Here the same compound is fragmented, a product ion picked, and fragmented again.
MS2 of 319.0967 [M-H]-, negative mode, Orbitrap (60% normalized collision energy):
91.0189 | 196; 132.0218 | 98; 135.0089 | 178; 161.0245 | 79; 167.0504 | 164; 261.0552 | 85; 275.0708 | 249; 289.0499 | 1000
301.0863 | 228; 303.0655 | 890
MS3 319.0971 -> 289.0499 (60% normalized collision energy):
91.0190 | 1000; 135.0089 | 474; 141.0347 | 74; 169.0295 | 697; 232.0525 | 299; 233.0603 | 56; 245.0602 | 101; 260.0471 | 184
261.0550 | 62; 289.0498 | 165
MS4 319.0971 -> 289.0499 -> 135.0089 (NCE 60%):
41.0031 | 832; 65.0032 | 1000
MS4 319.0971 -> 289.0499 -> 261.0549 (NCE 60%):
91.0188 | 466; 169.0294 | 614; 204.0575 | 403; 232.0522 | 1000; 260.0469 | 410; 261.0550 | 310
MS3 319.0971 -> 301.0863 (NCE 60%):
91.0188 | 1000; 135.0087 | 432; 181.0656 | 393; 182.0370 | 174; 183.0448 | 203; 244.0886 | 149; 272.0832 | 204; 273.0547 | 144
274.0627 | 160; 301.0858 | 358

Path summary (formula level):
C20H15O4- -(C2H6)-> C18H9O4- -(CO)-> C17H9O3-
C20H15O4- -(H2O)-> C20H13O3-
Which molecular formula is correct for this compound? C20H16O4. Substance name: Corylin. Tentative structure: CC1(C)C=Cc2cc(-c3coc4cc(O)ccc4c3=O)ccc2O1. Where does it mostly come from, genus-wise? Cullen.
